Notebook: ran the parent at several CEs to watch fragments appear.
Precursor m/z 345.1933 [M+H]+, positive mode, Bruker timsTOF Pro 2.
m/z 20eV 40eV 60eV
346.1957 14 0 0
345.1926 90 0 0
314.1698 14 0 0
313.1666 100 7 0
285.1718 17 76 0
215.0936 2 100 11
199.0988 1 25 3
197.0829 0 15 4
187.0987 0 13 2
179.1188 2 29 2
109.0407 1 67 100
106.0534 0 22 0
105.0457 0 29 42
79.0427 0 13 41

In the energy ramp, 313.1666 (C17H21N4O2+) starts as the base peak and 109.0407 (C5H5N2O+) ends as it.
- Peak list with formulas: 313.1666 C17H21N4O2+; 285.1718 C16H21N4O+; 215.0936 C11H11N4O+; 199.0988 C11H11N4+; 197.0829 C11H9N4+; 187.0987 C10H11N4+; 179.1188 C10H15N2O+; 109.0407 C5H5N2O+
- Elemental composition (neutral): C18H24N4O3
- Identify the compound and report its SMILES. CCC(CC)n1ncc(C(=O)NC(C(=O)OC)c2cccnc2)c1C
